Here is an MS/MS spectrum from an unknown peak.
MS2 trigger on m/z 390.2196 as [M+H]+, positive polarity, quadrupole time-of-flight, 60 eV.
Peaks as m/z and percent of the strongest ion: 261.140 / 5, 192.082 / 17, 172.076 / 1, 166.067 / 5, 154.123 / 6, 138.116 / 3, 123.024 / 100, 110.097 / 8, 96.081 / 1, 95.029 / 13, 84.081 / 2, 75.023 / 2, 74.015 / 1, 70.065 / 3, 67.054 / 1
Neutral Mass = 389.2115
Precursor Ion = C21H29FN3O3+
Diagnostic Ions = 84.081 = tetrahydropyridinium (piperidine type)
Formula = C21H28FN3O3
Rdbe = 9
Smiles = O=C(c1ccccc1F)N1CCN(C2CCCN(C3CCOCC3)C2=O)CC1
